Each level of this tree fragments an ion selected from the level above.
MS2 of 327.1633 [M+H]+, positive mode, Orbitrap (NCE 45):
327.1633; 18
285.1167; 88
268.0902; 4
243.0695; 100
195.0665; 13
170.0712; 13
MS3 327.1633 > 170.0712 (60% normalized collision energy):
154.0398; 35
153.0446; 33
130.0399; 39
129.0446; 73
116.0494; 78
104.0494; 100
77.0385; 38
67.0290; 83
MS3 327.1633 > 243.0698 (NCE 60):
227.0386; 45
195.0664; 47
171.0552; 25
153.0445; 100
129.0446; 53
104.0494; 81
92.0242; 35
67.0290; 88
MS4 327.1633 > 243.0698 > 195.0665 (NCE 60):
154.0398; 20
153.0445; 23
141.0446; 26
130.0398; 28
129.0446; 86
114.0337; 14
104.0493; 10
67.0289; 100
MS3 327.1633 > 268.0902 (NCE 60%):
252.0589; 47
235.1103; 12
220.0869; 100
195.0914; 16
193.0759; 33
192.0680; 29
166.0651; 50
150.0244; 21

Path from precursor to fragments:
C18H23N4S+ -(C6H12)-> C12H11N4S+ -(CH4S)-> C11H7N4+
C18H23N4S+ -(C3H9N)-> C15H14N3S+
FORMULA	C18H22N4S
SMILES	CCCN(CCC)c1nc(SC)nc(-c2ccccc2)c1C#N
